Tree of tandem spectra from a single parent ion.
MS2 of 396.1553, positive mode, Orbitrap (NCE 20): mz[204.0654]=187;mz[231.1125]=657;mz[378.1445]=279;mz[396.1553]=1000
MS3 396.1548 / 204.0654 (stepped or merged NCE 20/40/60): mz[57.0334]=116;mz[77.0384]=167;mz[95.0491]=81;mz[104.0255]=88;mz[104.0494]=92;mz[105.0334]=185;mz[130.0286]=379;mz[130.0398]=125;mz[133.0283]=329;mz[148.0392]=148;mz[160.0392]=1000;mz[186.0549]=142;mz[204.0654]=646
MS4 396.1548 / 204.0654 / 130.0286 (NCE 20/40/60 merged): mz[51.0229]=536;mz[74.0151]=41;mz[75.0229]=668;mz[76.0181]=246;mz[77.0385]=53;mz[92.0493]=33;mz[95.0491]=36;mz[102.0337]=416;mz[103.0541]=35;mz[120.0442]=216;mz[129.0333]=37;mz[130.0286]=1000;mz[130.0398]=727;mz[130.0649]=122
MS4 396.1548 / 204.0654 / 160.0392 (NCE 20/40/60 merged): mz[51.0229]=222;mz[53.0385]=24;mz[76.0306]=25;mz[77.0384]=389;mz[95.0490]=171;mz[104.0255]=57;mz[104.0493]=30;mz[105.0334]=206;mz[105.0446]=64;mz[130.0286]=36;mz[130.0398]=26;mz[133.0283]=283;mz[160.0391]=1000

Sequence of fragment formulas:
C21H22N3O5+, minus C10H12N2O2 gives C11H10NO3+, minus C3H6O2 gives C8H4NO+
C21H22N3O5+, minus C10H12N2O2 gives C11H10NO3+, minus C2H4O gives C9H6NO2+
- How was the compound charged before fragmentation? [M+H]+
- Best-fit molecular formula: C21H21N3O5
- Which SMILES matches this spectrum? O=C1c2ccccc2C(=O)N1CC(O)CNc1ccc(N2CCOCC2=O)cc1
